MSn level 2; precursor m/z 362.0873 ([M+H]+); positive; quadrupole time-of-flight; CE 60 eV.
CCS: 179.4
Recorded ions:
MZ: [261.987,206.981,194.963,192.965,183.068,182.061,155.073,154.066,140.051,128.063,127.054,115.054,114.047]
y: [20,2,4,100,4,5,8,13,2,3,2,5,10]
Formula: C17H20BrN3O
Smiles: Cn1c(C(=O)N2CCC(CN)C2)ccc1-c1ccccc1Br
